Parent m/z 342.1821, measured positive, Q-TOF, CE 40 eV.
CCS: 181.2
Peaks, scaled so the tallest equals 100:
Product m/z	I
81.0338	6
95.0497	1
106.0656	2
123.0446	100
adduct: [M+H]+
formula: C19H23N3O3
name: 1-(2,5-dimethylfuran-3-carbonyl)-4-(4-ethylpyridine-2-carbonyl)piperazine
smiles: CCc1ccnc(C(=O)N2CCN(C(=O)c3cc(C)oc3C)CC2)c1
